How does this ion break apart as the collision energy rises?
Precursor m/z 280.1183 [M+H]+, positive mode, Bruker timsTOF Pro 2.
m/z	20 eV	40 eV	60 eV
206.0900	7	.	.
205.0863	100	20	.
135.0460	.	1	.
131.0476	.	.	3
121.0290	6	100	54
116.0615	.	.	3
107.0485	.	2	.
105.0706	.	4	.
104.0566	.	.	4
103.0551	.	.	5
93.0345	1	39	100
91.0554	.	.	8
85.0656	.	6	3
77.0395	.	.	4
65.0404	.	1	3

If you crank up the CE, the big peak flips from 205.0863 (C12H13O3+) to 93.0345 (C6H5O+).
1. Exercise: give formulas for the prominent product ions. 205.0863 C12H13O3+; 121.0290 C7H5O2+; 93.0345 C6H5O+
2. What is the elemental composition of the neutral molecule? C14H17NO5
3. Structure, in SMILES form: O=C(O)CNC(=O)c1cccc(OCC2CCCO2)c1
4. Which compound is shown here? 2-({3-[(oxolan-2-yl)methoxy]phenyl}formamido)acetic acid
